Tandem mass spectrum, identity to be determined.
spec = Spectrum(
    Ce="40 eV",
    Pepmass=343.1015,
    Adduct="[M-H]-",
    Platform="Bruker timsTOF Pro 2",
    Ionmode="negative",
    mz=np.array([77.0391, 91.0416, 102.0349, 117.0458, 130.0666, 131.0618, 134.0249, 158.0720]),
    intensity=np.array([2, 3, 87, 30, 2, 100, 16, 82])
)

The [M-H]- assignment implies a neutral mass of 343.1015 + 1.0073 = 344.1088 Da.
Of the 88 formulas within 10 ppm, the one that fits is C17H14F2N4O2 (+0.9 ppm, RDBE 12).
Candidate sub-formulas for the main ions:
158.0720 C9H8N3-, loss of C8H5F2NO2
134.0249 C7H4NO2-, loss of C10H9F2N3
102.0349 C7H4N-, loss of C10H9F2N3O2
Annotated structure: N-[4-(difluoromethoxy)phenyl]-5-methyl-2-phenyl-2H-1,2,3-triazole-4-carboxamide (C17H14F2N4O2), Cc1nn(-c2ccccc2)nc1C(=O)Nc1ccc(OC(F)F)cc1
